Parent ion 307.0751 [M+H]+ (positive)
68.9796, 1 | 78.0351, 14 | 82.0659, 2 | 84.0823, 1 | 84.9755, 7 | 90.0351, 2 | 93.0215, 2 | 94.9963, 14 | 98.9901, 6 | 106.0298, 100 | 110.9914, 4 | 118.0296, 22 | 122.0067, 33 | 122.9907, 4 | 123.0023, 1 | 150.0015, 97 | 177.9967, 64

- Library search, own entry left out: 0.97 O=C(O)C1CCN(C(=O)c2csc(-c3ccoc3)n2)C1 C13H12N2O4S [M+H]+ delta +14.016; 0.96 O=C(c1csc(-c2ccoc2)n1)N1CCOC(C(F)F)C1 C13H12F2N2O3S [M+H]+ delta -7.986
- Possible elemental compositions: C14H14N2O4S (+1.3 ppm), C9H17F3N2O2S2 (-1.7 ppm), C14H11FN2O5 (+8.6 ppm); 71 CHNOPSFCl formulas within 10 ppm
- Which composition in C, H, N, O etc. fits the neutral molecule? C14H14N2O4S
- Major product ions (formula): 177.9967 C8H4NO2S+, 150.0015 C7H4NOS+, 122.0067 C6H4NS+, 118.0296 C7H4NO+
- Propose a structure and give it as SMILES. n1c(C(=O)N2CCC(C)(C(=O)O)C2)csc1-c1ccoc1
- Instrument: Bruker timsTOF Pro 2
- CE: 60 eV
- CCS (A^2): 245.7
